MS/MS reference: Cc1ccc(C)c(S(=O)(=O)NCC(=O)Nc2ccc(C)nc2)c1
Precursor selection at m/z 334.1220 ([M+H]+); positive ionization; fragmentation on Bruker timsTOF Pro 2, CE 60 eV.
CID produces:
77.0396; 13
79.0552; 12
80.0504; 9
103.0549; 9
105.0705; 18
109.0767; 17
121.0766; 11
135.0559; 100
Collision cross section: 183.7
